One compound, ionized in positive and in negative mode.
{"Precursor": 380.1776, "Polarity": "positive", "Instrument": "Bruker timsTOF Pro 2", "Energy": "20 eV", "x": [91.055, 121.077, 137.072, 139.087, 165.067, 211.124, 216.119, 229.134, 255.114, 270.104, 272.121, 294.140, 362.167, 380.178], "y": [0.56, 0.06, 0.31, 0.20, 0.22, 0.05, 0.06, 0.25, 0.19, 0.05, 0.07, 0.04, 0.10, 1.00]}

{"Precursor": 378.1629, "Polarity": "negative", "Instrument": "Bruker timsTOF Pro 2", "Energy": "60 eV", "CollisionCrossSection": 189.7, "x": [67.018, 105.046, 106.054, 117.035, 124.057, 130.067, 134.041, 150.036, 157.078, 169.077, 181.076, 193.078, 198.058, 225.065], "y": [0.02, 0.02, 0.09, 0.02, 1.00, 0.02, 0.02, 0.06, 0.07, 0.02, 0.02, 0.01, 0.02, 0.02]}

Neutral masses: 379.1703 from 380.1776 as [M+H]+, 379.1702 from 378.1629 as [M-H]-.
FORMULA: C22H22FN3O2
FRAGMENTS: from the [M-H]- precursor, 157.078 C10H9N2-, 150.036 C8H5FNO-, 124.057 C7H7FN-, 106.054 C6H6N2-
SMILES: Cc1cc(F)ccc1NC(=O)C1CCOC1c1ccnn1Cc1ccccc1
